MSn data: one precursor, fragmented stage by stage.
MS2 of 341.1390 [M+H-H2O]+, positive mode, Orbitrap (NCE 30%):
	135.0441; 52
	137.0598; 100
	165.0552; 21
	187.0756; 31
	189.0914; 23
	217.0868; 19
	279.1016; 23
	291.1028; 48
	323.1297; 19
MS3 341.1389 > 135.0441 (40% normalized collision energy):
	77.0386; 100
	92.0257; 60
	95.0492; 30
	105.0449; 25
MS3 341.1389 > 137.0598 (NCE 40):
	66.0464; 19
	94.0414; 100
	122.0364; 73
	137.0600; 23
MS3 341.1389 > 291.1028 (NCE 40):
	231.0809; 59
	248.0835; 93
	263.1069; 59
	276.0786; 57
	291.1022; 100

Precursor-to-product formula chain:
C20H21O5+ -(C12H14O3)-> C8H7O2+
C20H21O5+ -(C12H12O3)-> C8H9O2+
C20H21O5+ -(CH6O2)-> C19H15O3+
Q: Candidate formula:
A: C20H22O6
Q: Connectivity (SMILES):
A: O=C1OC2C3C(C)=CC(=O)C3=C(C)C(OC(=O)C(C)=CC)C(O)C2C1=C
Q: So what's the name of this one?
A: Deoxypumilin
